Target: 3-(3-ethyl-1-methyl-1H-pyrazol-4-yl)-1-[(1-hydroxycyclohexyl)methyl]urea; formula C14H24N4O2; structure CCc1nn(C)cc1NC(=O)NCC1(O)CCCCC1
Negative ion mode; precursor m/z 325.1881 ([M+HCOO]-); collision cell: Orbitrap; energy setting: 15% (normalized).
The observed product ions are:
**strong [>30%]** 44.9977, 279.1820 [C14H23N4O2-]
**medium [5-30%]** 154.0868 [C8H12NO2-], 325.1858
